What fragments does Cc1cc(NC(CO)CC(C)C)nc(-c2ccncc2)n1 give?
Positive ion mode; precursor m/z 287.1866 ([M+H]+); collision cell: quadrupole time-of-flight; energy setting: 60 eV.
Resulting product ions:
+++ (>30%): 105.045 187.098 [C10H11N4+] 213.114 [C12H13N4+]. ++ (5-30%): 78.034 [C5H4N+] 83.061 129.045 158.072 [C9H8N3+] 170.071 [C10H8N3+].
Ion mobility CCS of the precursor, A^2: 177.8
